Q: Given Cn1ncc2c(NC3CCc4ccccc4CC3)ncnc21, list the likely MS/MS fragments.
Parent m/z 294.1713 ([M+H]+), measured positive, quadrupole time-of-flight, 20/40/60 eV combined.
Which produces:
[91.0546,27],
[105.0703,14],
[115.0547,17],
[117.0703,35],
[133.0513,19],
[145.1017,38],
[150.0780,52],
[294.1717,100]
